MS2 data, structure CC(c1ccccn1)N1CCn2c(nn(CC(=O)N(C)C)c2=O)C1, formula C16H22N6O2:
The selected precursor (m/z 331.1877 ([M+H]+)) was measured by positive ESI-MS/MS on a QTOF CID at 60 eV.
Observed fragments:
70.0301:6 77.0390:3 78.0347:37 80.0510:4 81.0454:8 82.0536:7 83.0612:5 93.0588:3 97.0407:6 99.0560:69 106.0658:100 110.0724:3 120.0816:10 124.0510:4 125.0583:4 125.0716:3 139.0620:73 151.0623:12 152.0695:11 153.0776:21
Ion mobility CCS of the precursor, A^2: 172.4
